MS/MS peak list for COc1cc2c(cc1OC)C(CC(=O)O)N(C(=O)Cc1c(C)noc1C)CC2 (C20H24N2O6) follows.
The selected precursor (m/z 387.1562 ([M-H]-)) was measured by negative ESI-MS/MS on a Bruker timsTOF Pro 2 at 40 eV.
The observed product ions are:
{147.045, 38} C9H7O2-
{162.068, 100} C10H10O2-
{176.072, 3} C10H10NO2-
{177.092, 26} C11H13O2-
{191.096, 5} C11H13NO2-
{250.110, 64} C13H16NO4-
